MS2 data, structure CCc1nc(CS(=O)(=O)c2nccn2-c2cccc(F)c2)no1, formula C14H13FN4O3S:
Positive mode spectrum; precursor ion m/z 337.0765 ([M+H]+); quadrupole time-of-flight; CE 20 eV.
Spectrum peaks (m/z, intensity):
227.029 100 "C9H8FN2O2S+"
163.067 67 "C9H8FN2+"
337.077 56 "C14H14FN4O3S+"
209.019 33 "C9H6FN2OS+"
200.063 9
281.051 8 "C11H10FN4O2S+"
273.115 6
190.078 4
111.056 4 "C5H7N2O+"
217.089 3
150.036 3
218.110 2
CCS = 171.0
